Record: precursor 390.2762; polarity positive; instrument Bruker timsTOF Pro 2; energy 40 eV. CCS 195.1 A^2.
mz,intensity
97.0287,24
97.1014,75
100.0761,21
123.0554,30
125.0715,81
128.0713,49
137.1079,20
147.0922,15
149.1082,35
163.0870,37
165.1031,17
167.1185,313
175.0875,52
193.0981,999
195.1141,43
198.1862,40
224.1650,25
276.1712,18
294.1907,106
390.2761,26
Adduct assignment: [M+H]+. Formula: C22H35N3O3. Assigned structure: CCn1ccnc1C1OCCC1C(=O)N(CC1CCCO1)C1CCC(C)CC1.
